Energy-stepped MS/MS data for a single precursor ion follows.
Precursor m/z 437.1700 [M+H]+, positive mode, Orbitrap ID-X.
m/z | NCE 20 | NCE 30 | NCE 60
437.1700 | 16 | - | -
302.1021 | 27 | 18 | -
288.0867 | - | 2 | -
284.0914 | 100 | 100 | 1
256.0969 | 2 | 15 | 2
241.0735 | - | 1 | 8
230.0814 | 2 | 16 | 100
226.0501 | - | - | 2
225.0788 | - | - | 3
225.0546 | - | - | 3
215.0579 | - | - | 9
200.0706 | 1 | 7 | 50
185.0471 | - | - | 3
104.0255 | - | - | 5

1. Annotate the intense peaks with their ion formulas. 284.0914 C16H14NO4+, 256.0969 C15H14NO3+
2. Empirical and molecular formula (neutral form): C24H24N2O6
3. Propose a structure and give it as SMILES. COc1ccc(NC(=O)c2cccc(C(=O)Nc3ccc(OC)cc3OC)c2)c(OC)c1
